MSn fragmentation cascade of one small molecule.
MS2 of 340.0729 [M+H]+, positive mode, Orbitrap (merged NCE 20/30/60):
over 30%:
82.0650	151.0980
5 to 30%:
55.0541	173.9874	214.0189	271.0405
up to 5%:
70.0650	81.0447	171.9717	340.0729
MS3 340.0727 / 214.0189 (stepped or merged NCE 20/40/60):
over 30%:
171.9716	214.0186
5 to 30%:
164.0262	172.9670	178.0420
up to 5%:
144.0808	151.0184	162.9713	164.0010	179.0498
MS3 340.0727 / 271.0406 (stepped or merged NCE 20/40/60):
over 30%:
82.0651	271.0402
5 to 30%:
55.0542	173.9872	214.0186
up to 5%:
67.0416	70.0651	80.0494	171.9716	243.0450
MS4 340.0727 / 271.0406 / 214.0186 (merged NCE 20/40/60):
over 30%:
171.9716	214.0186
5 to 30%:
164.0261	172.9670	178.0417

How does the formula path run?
C14H16Cl2N5O+, minus C2H3N3 gives C12H13Cl2N2O+, minus C2H3NO gives C10H10Cl2N+
{"formula": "C14H15Cl2N5O", "smiles": "O=C(CN1CCC(n2ccnn2)C1)Nc1ccc(Cl)cc1Cl"}
